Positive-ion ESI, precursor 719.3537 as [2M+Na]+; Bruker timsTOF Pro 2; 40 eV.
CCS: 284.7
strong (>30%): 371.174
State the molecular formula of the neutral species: C22H24N2O2. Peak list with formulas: 371.174 C22H24N2NaO2+.
